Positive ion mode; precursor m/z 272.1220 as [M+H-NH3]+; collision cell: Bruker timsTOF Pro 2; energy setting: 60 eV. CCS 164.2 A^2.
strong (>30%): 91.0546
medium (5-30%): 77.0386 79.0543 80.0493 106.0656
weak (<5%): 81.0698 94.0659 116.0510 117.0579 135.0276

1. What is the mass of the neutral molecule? 288.1409
2. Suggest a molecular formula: C15H20N4S
3. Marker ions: 91.0546 = benzyl/tropylium, 77.0386 = phenyl
4. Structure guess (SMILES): CC1CC(CN)CN1c1nnc(Cc2ccccc2)s1
